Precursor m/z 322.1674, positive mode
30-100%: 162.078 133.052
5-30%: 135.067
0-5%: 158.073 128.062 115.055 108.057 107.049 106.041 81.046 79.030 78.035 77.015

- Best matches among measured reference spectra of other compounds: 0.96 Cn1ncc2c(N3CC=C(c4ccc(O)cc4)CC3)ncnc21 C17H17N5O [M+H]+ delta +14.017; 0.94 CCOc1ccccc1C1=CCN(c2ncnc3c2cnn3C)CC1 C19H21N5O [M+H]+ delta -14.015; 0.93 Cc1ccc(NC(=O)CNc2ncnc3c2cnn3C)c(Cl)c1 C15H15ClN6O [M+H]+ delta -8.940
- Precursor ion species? [M+H]+
- Molecular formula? C18H19N5O
- Tentative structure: COc1cccc(C2=CCN(c3ncnc4c3cnn4C)CC2)c1
- Instrument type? Bruker timsTOF Pro 2
- Collision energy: 60 eV
- Collision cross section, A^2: 182.7
